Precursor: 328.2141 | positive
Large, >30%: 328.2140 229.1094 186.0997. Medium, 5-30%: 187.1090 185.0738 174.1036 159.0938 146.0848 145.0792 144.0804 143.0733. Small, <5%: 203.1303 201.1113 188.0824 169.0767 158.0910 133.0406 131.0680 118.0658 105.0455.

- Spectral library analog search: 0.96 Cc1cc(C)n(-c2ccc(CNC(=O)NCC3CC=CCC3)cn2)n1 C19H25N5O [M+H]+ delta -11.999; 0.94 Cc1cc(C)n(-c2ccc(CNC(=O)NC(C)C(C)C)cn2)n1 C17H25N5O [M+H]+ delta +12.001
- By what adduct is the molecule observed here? [M+H]+
- Proposed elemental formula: C18H25N5O
- Predicted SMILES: C=CCC(CC)NC(=O)NCc1ccc(-n2nc(C)cc2C)nc1
- MS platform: Bruker timsTOF Pro 2
- CE: stepped 20/40/60 eV
- Collision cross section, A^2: 188.2
